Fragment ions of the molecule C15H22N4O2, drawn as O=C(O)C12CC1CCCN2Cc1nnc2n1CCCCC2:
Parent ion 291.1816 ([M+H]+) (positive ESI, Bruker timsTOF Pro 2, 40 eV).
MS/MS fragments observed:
DOMINANT (above 30% of base peak): 108.0815 [C7H10N+]	110.0971 [C7H12N+]	126.0919 [C7H12NO+]	138.1031 [C7H12N3+]	154.0869 [C8H12NO2+] | INTERMEDIATE (5-30%): 96.0563 [C4H6N3+]	96.0817 [C6H10N+]	150.1031 [C8H12N3+] | MINOR (below 5%): 67.0552 [C5H7+]	82.0661 [C5H8N+]	83.0495 [C5H7O+]	111.0449 [C6H7O2+]
CCS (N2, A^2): 166.6
